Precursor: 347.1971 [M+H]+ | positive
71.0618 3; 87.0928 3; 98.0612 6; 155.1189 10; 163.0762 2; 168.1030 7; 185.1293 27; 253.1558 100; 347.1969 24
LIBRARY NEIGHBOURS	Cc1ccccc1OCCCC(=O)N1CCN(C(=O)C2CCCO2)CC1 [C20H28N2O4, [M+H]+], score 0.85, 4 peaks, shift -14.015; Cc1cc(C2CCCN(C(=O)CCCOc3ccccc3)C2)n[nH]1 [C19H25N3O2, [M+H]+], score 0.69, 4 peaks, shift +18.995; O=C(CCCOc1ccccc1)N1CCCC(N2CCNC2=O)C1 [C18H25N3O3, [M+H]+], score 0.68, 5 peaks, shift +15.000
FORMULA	C19H26N2O4
PRECURSOR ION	C19H27N2O4+
RDBE	8
GROUPS	amide; benzene ring; piperazine
SMILES	O=C(CCCOc1ccccc1)N1CCN(C(=O)C2CCCO2)CC1
INSTRUMENT	Bruker timsTOF Pro 2
COLLISION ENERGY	20/40/60 eV combined
CCS	188.7
